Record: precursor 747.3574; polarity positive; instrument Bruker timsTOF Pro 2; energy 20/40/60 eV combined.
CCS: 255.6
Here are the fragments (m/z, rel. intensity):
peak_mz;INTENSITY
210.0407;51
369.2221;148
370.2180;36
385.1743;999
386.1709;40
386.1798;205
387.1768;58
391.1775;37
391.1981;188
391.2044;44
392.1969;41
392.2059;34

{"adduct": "[2M+Na]+", "formula": "C20H22N6O", "precursor_ion": "C40H44N12NaO2+", "fragments": "385.1743 C20H22N6NaO+, 210.0407 C10H4N5O+", "smiles": "O=C(NCC1CCc2ccccc2CC1)Nc1cnn(-c2ncccn2)c1"}
